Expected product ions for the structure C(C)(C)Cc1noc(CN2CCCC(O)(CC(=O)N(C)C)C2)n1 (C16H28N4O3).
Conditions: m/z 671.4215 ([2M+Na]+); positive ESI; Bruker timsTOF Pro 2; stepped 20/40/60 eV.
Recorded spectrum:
347.2054 [100]
221.1263 [8]
260.1377 [7]
199.1445 [5]
Ion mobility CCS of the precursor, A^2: 252.8
